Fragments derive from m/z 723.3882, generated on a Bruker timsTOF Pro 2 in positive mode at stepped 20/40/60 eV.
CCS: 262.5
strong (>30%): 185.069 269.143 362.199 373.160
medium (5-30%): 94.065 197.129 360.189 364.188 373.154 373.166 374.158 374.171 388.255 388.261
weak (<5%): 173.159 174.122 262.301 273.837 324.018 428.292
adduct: [2M+H]+
neutral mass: 361.1903
formula: C21H23N5O
smiles: Cc1cn(-c2ccccc2)nc1C(=O)N1CCN(Cc2cccnc2)CC1
